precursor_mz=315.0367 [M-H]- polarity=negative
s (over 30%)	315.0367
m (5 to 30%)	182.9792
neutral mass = 316.0437
formula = C16H13ClN2OS
precursor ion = C16H12ClN2OS-
fragments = 182.9792 C7H4ClN2S-
rdbe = 11
smiles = O=C(CCc1ccccc1)Nc1nc2ccc(Cl)cc2s1
instrument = Orbitrap ID-X
collision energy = 20% (normalized)
